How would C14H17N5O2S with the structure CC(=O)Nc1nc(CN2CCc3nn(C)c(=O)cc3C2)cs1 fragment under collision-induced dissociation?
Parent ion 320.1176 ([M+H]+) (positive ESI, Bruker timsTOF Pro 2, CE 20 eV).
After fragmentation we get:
**+++ [30-100%]** 165.090,157.044 [C6H9N2OS+],155.028 [C6H7N2OS+]
**++ [5-30%]** 320.119 [C14H18N5O2S+],164.083 [C8H10N3O+],115.033 [C4H7N2S+],113.017 [C4H5N2S+]
Ion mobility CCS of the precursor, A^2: 179.5
